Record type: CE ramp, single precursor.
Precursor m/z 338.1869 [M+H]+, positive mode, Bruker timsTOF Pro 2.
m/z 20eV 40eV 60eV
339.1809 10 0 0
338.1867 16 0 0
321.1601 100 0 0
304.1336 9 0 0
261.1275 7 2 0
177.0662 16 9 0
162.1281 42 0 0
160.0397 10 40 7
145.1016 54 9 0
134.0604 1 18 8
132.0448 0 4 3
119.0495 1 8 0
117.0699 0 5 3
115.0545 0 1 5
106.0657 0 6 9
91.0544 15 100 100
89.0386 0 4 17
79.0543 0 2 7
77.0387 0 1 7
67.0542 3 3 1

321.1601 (C20H21N2O2+) rules the low-energy spectrum, and 91.0544 (C7H7+) rules the high-energy one.
fragments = 321.1601 C20H21N2O2+; 177.0662 C9H9N2O2+; 162.1281 C11H16N+; 160.0397 C9H6NO2+; 145.1016 C11H13+; 134.0604 C8H8NO+; 91.0544 C7H7+; 89.0386 C7H5+
formula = C20H23N3O2
smiles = NC(=O)c1cccc(CNC(=O)NCC2(c3ccccc3)CCC2)c1
